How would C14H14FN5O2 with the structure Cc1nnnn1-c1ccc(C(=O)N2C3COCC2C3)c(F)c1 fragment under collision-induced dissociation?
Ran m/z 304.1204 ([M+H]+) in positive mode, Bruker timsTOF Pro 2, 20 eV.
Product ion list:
82.029 3
83.049 6
149.052 5
151.068 9
176.062 8
177.046 100
261.103 40
304.120 41
Ion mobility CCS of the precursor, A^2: 177.8
